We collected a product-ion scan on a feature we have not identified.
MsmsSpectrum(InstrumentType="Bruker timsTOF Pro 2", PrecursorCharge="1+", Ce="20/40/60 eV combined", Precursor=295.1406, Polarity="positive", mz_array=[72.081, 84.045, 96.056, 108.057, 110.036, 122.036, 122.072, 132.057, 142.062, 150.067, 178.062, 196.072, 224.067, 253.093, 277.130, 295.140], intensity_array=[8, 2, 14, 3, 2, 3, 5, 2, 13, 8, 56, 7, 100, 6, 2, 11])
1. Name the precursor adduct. [M+H]+
2. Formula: C13H18N4O4
3. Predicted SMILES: CC(C)N1CC(C(=O)Nc2ccn(CC(=O)O)n2)CC1=O
